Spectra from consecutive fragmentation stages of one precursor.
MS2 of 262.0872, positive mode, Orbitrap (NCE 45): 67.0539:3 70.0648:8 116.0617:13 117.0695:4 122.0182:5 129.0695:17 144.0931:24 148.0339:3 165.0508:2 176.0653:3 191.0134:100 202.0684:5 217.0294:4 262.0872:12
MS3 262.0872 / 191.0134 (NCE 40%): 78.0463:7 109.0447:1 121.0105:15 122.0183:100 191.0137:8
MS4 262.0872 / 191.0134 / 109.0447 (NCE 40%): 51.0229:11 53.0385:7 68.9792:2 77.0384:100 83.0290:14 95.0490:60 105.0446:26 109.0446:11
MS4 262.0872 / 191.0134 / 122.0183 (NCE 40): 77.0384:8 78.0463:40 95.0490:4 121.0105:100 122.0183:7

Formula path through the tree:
C12H15F3NS+, minus C4H9N gives C8H6F3S+, minus CF3 gives C7H6S+
Name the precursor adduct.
[M+H]+
Q: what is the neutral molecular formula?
C12H14F3NS
Deduced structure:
FC(F)(F)Sc1ccc(C2CCCNC2)cc1
